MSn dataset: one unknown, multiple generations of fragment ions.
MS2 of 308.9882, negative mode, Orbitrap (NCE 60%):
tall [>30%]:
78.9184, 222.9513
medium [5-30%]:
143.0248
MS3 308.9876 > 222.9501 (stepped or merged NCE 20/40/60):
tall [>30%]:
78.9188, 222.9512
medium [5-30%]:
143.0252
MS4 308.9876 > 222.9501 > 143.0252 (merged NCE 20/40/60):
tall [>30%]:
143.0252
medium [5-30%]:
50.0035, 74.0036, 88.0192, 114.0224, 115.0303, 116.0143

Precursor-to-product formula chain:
C12H10BrN2O3- -(C4H6O2)-> C8H4BrN2O- -(BrH)-> C8H3N2O-
1. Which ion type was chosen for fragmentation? [M-H]-
2. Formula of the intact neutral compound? C12H11BrN2O3
3. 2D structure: CC(Cn1cnc2ccc(Br)cc2c1=O)C(=O)O
